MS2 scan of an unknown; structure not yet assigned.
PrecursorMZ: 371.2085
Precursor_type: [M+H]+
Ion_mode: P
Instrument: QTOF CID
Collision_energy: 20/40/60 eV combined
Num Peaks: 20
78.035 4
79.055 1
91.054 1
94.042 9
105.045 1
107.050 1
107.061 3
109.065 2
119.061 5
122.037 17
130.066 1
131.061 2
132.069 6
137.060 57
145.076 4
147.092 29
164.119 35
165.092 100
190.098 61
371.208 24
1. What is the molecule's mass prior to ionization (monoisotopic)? 370.2005
2. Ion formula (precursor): C20H27N4O3+
3. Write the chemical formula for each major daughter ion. 190.098 C10H12N3O+; 165.092 C10H13O2+; 164.119 C9H14N3+; 147.092 C9H11N2+; 137.060 C8H9O2+; 132.069 C8H8N2+; 119.061 C7H7N2+; 78.035 C5H4N+
4. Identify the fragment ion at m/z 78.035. C5H4N+
5. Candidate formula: C20H26N4O3
6. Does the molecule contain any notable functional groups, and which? methoxy; aniline nitrogen; urea; benzene ring; pyridine; pyrrolidine
7. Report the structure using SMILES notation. CCOc1cc(CNC(=O)NC2CCN(c3ccccn3)C2)ccc1OC
